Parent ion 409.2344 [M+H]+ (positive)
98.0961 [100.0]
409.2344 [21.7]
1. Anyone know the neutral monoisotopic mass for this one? 408.2274
2. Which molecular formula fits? C22H28N6O2
3. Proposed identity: 1-[4-(3-{1-[2-(PYRROLIDIN-1-YL)ETHYL]-1H-1,3-BENZODIAZOL-5-YL}-1,2,4-OXADIAZOL-5-YL)PIPERIDIN-1-YL]ETHAN-1-ONE
4. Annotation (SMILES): CC(=O)N1CCC(c2nc(-c3ccc4c(c3)ncn4CCN3CCCC3)no2)CC1
5. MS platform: Orbitrap ID-X
6. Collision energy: NCE 20%
